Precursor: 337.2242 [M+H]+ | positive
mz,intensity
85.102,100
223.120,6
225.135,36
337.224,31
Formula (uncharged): C17H28N4O3
Proposed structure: CCOC(=O)c1nc(C2CCN(C(=O)C(C)(C)C(C)C)CC2)n[nH]1
MS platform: Bruker timsTOF Pro 2
CE: 20 eV
Collision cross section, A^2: 181.5
